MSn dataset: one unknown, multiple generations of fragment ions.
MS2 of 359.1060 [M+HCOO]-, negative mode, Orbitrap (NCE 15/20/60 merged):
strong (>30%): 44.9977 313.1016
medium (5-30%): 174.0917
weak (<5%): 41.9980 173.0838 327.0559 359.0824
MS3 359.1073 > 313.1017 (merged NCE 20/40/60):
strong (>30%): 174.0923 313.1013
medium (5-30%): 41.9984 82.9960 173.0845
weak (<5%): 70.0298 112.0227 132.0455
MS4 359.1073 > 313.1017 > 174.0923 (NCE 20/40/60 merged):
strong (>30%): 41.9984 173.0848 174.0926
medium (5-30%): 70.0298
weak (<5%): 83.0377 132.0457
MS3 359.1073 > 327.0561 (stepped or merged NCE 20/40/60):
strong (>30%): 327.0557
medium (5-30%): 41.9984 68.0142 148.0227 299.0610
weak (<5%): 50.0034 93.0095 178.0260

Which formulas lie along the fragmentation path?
C18H19N2O4S- -(CH2O2)-> C17H17N2O2S- -(C6H5NOS)-> C11H12NO-
C18H19N2O4S- -(CH6N)-> C17H13NO4S-
{"formula": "C17H18N2O2S", "smiles": "O=C(Cc1ccc(NC(=O)C2CC2)cc1)NCc1cccs1"}
